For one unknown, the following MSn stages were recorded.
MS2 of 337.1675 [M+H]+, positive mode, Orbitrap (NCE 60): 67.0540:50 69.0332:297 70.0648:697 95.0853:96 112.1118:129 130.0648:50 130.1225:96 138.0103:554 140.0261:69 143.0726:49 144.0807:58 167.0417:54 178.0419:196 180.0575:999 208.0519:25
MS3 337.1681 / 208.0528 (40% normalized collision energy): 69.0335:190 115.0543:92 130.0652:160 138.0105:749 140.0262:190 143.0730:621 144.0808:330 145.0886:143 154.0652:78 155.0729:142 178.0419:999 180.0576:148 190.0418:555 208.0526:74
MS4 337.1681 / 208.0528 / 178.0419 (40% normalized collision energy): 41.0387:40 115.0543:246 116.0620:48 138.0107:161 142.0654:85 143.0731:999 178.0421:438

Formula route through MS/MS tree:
C18H26ClN2O2+, minus C7H15NO gives C11H11ClNO+, minus CH2O gives C10H9ClN+
{"formula": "C18H25ClN2O2", "smiles": "CC(O)CC1CCCN1C(=O)C1CCN(c2ccccc2Cl)C1", "name": "1-{1-[1-(2-chlorophenyl)pyrrolidine-3-carbonyl]pyrrolidin-2-yl}propan-2-ol"}
